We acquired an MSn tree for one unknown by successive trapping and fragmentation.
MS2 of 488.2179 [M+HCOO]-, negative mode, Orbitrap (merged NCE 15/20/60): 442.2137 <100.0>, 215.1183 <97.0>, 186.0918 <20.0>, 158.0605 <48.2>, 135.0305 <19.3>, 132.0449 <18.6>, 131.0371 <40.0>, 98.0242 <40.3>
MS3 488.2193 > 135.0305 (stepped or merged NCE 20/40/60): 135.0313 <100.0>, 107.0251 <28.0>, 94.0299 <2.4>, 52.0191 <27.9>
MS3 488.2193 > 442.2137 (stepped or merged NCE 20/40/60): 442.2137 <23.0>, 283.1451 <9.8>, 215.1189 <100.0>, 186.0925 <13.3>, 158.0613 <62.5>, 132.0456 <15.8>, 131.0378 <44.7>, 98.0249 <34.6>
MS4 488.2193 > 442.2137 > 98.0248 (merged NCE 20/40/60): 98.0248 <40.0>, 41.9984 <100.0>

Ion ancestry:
C28H30N3O5- -(CH2O2)-> C27H28N3O3- -(C23H24N2O)-> C4H4NO2-
FORMULA	C27H29N3O3
SMILES	O=C1Nc2ccccc2C1C1CCN(C(=O)C2CC(=O)N(c3ccc4c(c3)CCC4)C2)CC1
